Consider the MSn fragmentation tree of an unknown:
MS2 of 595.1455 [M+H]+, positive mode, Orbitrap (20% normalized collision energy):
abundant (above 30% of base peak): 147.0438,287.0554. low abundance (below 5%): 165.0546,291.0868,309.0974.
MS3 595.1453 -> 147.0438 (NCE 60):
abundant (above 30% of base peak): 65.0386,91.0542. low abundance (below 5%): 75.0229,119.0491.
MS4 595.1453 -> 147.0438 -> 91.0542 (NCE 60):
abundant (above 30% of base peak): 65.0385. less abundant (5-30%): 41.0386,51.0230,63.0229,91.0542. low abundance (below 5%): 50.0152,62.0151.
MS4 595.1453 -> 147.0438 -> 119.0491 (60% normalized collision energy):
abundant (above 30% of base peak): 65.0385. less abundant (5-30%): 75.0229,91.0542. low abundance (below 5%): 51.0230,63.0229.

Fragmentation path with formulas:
C30H27O13+ -(C21H20O11)-> C9H7O2+ -(C2O2)-> C7H7+
C30H27O13+ -(C21H20O11)-> C9H7O2+ -(CO)-> C8H7O+
What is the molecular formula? C30H26O13. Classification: Phenylpropanoids and polyketides > Flavonoids > Flavonoid glycosides. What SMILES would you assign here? O=C(C=Cc1ccc(O)cc1)OCC1OC(Oc2ccc3c(=O)cc(-c4ccc(O)c(O)c4)oc3c2O)C(O)C(O)C1O.
